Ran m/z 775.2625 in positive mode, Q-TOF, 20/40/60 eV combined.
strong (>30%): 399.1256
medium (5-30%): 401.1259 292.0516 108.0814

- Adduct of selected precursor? [2M+Na]+
- Provide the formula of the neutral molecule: C21H20N4OS
- Substructures: amide, benzene ring, thiophene, pyrazole
- Best-matching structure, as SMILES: Cc1ccc(CNC(=O)c2cn(-c3ccccc3)nc2-c2cccs2)n1C
